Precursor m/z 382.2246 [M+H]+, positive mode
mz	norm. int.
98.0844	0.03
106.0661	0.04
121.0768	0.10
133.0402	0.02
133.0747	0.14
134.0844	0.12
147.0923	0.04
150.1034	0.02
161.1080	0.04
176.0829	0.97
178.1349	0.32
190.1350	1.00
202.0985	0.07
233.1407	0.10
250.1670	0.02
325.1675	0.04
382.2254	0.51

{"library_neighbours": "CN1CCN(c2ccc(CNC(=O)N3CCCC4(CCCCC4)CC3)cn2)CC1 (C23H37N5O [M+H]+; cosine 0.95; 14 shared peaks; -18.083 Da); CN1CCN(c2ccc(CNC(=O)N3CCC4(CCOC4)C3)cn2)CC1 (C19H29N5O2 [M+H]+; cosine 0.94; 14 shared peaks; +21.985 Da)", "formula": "C21H27N5O2", "smiles": "CN1CCN(c2ccc(CNC(=O)NC3c4ccccc4CC3O)cn2)CC1", "instrument": "Bruker timsTOF Pro 2", "collision_energy": "20/40/60 eV combined", "ccs": "195.8"}
